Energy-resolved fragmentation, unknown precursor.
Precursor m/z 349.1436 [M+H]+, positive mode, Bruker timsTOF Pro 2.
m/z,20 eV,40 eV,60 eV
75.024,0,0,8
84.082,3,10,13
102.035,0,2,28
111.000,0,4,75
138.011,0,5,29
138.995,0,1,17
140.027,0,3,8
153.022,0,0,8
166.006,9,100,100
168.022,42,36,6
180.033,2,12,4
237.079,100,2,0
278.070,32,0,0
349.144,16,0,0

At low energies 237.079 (C12H14ClN2O+) dominates the spectrum; 166.006 (C8H5ClNO+) does so at high energies.
- From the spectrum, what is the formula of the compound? C17H21ClN4O2
- Molecular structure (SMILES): C1CCN(C(=O)c2cc(Cl)ccc2NCc2noc(C(C)C)n2)C1
